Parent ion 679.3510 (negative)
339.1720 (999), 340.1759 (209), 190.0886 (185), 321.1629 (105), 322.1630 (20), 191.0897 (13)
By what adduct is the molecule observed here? [2M-H]-. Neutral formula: C20H24N2O3. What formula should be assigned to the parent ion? C40H47N4O6-. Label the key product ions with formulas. 339.1720 C20H23N2O3-, 190.0886 C11H12NO2-. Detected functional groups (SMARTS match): amide, phenol, benzene ring. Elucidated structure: CC(=O)NCc1ccc(C(=O)Nc2cc(C(C)(C)C)ccc2O)cc1. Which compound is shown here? N-(5-tert-butyl-2-hydroxyphenyl)-4-(acetamidomethyl)benzamide. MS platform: Bruker timsTOF Pro 2. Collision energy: 60 eV. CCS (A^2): 258.0.
